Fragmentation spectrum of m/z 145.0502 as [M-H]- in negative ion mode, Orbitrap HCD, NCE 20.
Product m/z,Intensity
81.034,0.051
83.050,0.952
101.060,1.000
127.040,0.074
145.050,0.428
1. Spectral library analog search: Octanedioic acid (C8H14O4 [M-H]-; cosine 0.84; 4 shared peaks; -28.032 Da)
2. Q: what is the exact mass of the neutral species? 146.0579
3. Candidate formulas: C6H10O4 (-3.0 ppm)
4. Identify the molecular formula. C6H10O4
5. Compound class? Fatty Acyls / Fatty acids and conjugates
6. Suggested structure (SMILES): O=C(O)CCCCC(=O)O
7. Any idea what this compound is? adipic acid
8. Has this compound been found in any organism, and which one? Homo sapiens, Arabidopsis thaliana
